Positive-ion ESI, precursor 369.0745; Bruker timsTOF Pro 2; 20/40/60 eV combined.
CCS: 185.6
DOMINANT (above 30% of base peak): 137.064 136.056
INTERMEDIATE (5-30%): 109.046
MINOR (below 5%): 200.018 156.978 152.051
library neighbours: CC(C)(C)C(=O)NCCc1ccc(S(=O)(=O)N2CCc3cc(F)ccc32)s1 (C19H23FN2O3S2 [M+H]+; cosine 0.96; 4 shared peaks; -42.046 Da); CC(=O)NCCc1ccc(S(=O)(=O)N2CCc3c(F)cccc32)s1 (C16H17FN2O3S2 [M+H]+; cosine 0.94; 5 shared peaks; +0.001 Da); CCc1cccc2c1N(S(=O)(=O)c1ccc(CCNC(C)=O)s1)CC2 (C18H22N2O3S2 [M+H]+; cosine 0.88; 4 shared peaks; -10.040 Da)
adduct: [M+H]+
formula: C16H17FN2O3S2
smiles: CC(=O)NCCc1ccc(S(=O)(=O)N2CCc3cc(F)ccc32)s1
